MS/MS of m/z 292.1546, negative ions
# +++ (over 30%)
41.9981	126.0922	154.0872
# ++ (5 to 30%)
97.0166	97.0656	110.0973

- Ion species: [M-H]-
- Monoisotopic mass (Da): 293.1627
- Which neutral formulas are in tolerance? C11H24ClN5O2 (+0.1 ppm), C10H24N5O3P (+0.7 ppm), C9H20FN7O3 (+2.4 ppm), C16H23NO4 (-2.8 ppm); 6 CHNOPSFCl formulas within 5 ppm
- Determine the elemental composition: C16H23NO4
- Fragment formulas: 154.0872 C8H12NO2-; 126.0922 C7H12NO-; 110.0973 C7H12N-; 97.0656 C6H9O-; 41.9981 CNO-
- Which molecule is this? Defensamide
- Which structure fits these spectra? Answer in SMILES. CCCCCC(=O)NC(Cc1ccc(O)cc1)C(=O)OC
- Which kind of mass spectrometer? Orbitrap ID-X
- CE: NCE 60%
